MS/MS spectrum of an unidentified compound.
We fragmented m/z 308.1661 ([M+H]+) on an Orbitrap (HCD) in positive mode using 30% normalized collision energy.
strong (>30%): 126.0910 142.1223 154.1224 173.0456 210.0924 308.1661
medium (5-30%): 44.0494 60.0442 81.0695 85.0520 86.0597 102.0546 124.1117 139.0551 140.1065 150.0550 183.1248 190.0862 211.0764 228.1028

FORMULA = C17H22FNO3
GROUPS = amide; benzene ring; morpholine; aryl fluoride
SMILES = Cc1ccc(F)c(OCC(=O)N2CCOC3CCCCC32)c1
